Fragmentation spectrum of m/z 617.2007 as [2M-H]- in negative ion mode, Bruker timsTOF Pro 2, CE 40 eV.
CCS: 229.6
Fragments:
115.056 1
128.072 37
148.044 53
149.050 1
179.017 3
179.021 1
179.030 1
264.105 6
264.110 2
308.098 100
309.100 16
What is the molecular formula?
C15H19NO4S
Formula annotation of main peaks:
308.098 C15H18NO4S-; 264.105 C14H18NO2S-; 148.044 C5H10NO2S-; 128.072 C6H10NO2-
Identify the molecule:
(3R)-1-(2,3-dihydro-1H-indene-2-sulfonyl)piperidine-3-carboxylic acid
Which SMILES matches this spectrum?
O=S(=O)(C1Cc2ccccc2C1)N1CCCC(C(=O)O)C1
